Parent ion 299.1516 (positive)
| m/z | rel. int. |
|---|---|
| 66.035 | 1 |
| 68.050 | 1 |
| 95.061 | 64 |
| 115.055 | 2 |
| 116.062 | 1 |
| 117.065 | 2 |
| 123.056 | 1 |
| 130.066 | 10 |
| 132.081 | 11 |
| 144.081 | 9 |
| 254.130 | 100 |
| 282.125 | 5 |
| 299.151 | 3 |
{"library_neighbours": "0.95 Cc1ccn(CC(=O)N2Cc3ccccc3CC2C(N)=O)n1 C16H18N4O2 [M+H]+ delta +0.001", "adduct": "[M+H-H2O]+", "neutral_mass": "316.1535", "candidate_formulas": "C13H21FN4O4 (+0.6 ppm), C13H27ClF2N2S (-0.8 ppm), C16H20N4O3 (+4.3 ppm), C11H26F2N4S2 (-5.7 ppm), C12H24F3N2O2P (+6.8 ppm); 35 CHNOPSFCl formulas within 10 ppm", "formula": "C16H20N4O3", "fragments": "282.125 C16H16N3O2+, 254.130 C15H16N3O+, 95.061 C5H7N2+", "neutral_losses": "H3N (ammonia) to 282.125; CH3NO (formamide (or NH3 + CO)) to 254.130", "smiles": "N#Cc1cccc(NC(=O)CN2CCCC(O)(CC(N)=O)C2)c1", "instrument": "Bruker timsTOF Pro 2", "collision_energy": "20/40/60 eV combined", "ccs": "165.1"}
